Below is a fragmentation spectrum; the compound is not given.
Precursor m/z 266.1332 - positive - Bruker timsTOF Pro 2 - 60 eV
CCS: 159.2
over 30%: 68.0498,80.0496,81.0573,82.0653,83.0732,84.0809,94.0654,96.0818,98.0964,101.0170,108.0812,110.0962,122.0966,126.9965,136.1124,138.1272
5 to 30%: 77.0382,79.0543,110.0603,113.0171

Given [M+H]+, one obtains M = 266.1332 - 1.0073 = 265.1259 Da.
10 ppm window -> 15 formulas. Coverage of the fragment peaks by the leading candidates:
C10H20FN3O2S -0.4 ppm, 93%
C11H24NO2PS -2.3 ppm, 87%
C13H19N3OS +3.9 ppm, 100%
C11H21FNO3P +6.1 ppm, 98%
C10H17F2N3O3 +8.0 ppm, 98%
Both C13H19N3OS and C10H17F2N3O3 annotate the same product ions, yet the formula is C13H19N3OS (+3.9 ppm, RDBE 6).
Formulas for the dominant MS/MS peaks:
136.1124 C9H14N+, loss of C4H6N2OS
122.0966 C8H12N+, loss of C5H8N2OS
101.0170 C3H5N2S+, loss of C10H15NO
98.0964 C6H12N+, loss of C7H8N2OS
94.0654 C6H8N+, loss of C7H12N2OS
84.0809 C5H10N+, loss of C8H10N2OS; tetrahydropyridinium (piperidine type)
82.0653 C5H8N+, loss of C8H12N2OS
Fragmentation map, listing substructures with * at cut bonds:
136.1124 *C1CCCN(CC(=C)C)C1
122.0966 *C(=C)CN1CCCC(*)C1
101.0170 *Nc1nccs1
Spectrum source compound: C(=C)(C)CN1CCCC(C(=O)Nc2nccs2)C1, C13H19N3OS.
